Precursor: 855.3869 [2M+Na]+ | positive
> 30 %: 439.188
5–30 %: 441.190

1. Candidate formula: C20H28N6O2S
2. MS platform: Bruker timsTOF Pro 2
3. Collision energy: stepped 20/40/60 eV
4. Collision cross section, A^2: 291.5
